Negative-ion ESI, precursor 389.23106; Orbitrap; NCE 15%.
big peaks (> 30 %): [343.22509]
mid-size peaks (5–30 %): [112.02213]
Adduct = [M+HCOO]-
Formula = C18H28N6O
Precursor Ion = C19H29N6O3-
Neutral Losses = CH2O2 (formic acid from the adduct) to 343.22509
Groups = amide; tertiary amine; pyrimidine
Smiles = CCN(CC)CC(=O)NCC1CC(Nc2ncnc3cc(C)[nH]c23)C1
